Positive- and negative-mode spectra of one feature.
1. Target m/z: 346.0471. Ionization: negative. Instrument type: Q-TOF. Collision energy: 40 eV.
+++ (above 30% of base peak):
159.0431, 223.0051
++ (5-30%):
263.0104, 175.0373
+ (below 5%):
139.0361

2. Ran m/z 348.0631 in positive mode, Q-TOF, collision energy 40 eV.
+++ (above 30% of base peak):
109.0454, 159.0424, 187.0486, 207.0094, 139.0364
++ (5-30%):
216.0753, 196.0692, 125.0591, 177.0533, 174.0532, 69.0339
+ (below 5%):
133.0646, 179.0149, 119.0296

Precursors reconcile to 347.0544 from 346.0471 as [M-H]-; 347.0558 from 348.0631 as [M+H]+.
- What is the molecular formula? C13H12F3N3O3S
- Key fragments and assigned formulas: from the [M-H]- precursor, 223.0051 C8H6F3O2S-; 159.0431 C8H6F3-; 139.0361 C8H5F2-
- What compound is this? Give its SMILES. O=S(=O)(Nc1noc(C2CC2)n1)c1ccc(CC(F)(F)F)cc1
